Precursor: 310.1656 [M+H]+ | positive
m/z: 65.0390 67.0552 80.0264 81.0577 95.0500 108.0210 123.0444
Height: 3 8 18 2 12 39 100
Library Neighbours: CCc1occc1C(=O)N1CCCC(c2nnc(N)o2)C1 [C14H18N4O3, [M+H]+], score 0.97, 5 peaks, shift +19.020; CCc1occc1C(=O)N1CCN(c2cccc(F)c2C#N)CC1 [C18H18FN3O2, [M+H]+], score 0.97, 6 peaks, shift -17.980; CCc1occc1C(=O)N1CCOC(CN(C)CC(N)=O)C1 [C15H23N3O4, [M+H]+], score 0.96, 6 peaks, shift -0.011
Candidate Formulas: C16H23NO5 (+2.3 ppm), C10H24N5O4P (+5.6 ppm), C17H24FNOS (+6.7 ppm), C9H20FN7O4 (+7.3 ppm), C16H24ClN3O (-8.0 ppm); 19 CHNOPSFCl formulas within 10 ppm
Formula: C16H23NO5
Smiles: OC(=O)C1(NC(=O)c2ccoc2CC)CC(OCC)C1(C)C
Instrument: Bruker timsTOF Pro 2
Collision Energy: 60 eV
Ccs: 169.8
